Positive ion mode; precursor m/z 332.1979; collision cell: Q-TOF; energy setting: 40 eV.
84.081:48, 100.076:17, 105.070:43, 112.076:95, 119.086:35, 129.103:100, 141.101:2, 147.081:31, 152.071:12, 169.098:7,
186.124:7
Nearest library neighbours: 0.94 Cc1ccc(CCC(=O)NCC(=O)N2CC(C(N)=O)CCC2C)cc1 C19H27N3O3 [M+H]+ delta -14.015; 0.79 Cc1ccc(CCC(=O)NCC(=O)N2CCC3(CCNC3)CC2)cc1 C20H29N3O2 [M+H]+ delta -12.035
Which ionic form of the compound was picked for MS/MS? [M+H]+
Determine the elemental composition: C18H25N3O3
Which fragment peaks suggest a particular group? 84.081 = tetrahydropyridinium (piperidine type)
Structural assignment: Cc1ccc(CCC(=O)NCC(=O)N2CCCC(C(N)=O)C2)cc1
Give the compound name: 1-{2-[3-(4-methylphenyl)propanamido]acetyl}piperidine-3-carboxamide
